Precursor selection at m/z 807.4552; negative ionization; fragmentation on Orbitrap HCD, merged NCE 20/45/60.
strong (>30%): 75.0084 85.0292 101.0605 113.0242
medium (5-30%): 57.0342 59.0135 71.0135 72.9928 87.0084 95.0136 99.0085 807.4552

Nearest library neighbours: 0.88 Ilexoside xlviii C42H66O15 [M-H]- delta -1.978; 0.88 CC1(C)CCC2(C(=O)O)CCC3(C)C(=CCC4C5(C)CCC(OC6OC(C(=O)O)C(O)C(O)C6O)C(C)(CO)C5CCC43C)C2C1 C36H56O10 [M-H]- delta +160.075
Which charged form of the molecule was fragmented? [M-H]-
Exact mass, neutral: 808.4609
Empirical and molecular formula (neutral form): C43H68O14
NP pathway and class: Terpenoids; Triterpenoids; Oleanane triterpenoids
Contained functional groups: carboxylic acid, ester, alcohol, glycoside
Name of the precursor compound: Gymnemic acid II
Report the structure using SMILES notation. C1CC(OC2OC(C(=O)O)C(O)C(O)C2O)C(C)(CO)C2CCC3(C)C(CC=C4C5CC(C)(C)C(OC(=O)C(C)CC)C(O)C5(COC(C)=O)C(O)CC43C)C12C
